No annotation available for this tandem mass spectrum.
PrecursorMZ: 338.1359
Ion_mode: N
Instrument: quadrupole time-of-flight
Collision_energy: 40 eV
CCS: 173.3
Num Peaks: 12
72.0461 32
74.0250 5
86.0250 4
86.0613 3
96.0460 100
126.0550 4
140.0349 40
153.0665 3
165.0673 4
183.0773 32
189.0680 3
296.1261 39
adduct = [M-H]-
precursor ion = C15H20N3O6-
formula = C15H21N3O6
rdbe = 7
smiles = CC(=O)N(CC(=O)O)CC1CN(C(=O)c2c(C)noc2C)CCO1
